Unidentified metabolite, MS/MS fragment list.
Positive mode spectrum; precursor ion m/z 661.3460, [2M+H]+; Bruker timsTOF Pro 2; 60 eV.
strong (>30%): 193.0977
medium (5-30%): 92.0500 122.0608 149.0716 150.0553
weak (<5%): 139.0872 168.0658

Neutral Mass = 330.1692
Formula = C17H22N4O3
Smiles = COc1cc(C)cnc1C(=O)N1CCOCC1c1c(C)n[nH]c1C
Name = 3-(3,5-dimethyl-1H-pyrazol-4-yl)-4-(3-methoxy-5-methylpyridine-2-carbonyl)morpholine
